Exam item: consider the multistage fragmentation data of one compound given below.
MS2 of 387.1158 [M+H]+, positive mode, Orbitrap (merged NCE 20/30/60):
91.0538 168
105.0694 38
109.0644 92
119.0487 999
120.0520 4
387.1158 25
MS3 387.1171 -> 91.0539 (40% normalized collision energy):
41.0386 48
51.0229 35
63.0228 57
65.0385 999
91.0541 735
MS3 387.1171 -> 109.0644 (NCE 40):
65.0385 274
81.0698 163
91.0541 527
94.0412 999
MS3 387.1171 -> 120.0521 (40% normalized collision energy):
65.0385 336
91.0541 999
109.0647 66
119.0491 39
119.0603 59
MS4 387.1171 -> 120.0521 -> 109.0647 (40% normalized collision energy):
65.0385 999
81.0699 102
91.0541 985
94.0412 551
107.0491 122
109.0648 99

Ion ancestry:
C23H19N2O2S+ -(C16H12N2O2S)-> C7H7+
Anyone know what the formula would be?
C23H18N2O2S
Suggested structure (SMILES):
Cc1ccc(C(=O)CSc2nccn(-c3cccc4ccccc34)c2=O)cc1
